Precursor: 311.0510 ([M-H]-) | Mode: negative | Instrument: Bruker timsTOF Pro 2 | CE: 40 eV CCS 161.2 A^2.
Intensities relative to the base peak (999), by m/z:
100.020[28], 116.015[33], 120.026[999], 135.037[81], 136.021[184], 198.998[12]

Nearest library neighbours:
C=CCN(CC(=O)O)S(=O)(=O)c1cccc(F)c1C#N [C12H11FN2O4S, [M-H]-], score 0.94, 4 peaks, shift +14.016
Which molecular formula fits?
C13H13FN2O4S
Give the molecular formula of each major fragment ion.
120.026 C7H3FN-
Seeing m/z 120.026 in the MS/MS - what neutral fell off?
C6H9NO4S
Which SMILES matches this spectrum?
CC1(C(=O)O)CCCN1S(=O)(=O)c1cccc(F)c1C#N
